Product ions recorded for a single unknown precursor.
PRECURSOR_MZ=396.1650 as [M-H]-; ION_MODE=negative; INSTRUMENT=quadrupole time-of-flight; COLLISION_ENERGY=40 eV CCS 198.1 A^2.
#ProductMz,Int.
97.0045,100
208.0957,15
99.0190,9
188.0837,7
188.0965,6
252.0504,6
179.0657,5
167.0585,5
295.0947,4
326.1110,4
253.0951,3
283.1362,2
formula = C18H22F3N5O2
smiles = CN(C)c1noc(CNC(=O)N2CCC(c3ccc(C(F)(F)F)cc3)CC2)n1
